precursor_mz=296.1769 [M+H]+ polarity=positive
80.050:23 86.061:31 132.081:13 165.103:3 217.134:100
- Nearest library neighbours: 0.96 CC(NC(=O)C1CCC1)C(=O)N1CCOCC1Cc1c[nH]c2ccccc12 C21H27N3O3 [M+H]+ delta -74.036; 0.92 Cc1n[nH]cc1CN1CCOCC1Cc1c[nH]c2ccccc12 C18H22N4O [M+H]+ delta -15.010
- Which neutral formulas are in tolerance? C8H22FN9S (-2.3 ppm), C10H23ClFN7 (+3.0 ppm), C18H21N3O (+3.9 ppm), C15H25N3OS (-7.5 ppm), C11H18FN9 (+9.2 ppm); 14 CHNOPSFCl formulas within 10 ppm
- Formula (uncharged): C18H21N3O
- Which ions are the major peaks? 217.134 C13H17N2O+, 165.103 C9H13N2O+, 132.081 C9H10N+, 86.061 C4H8NO+, 80.050 C5H6N+
- Suggested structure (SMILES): c1ccc2c(CC3COCCN3Cc3cc[nH]c3)c[nH]c2c1
- Instrument: Bruker timsTOF Pro 2
- Collision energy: 20 eV
- Collision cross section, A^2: 166.5
